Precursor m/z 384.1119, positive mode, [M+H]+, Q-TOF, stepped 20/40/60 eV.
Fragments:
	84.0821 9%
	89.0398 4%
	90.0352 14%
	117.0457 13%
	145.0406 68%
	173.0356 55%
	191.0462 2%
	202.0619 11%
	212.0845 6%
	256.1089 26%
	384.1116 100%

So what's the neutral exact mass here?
383.1037
What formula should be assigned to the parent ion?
C20H19ClN3O3+
What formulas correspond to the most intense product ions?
256.1089 C14H14N3O2+; 202.0619 C10H8N3O2+; 90.0352 C6H4N+
What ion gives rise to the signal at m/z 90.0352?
C6H4N+
Loss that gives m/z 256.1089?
C6H5ClO
Substructure-indicative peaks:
84.0821 = tetrahydropyridinium (piperidine type)
What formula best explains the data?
C20H18ClN3O3
In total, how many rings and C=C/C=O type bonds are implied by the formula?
13
What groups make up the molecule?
amide, benzene ring, piperidine, aryl chloride
Structure, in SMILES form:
O=C(c1n[nH]c2ccccc2c1=O)N1CCC(Oc2ccccc2Cl)CC1
